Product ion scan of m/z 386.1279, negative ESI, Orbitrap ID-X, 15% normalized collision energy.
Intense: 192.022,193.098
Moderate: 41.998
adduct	[M-H]-
formula	C20H22ClN3O3
smiles	O=C(NC1CC(=O)N(c2ccc(Cl)cc2)C1)N(CCO)Cc1ccccc1
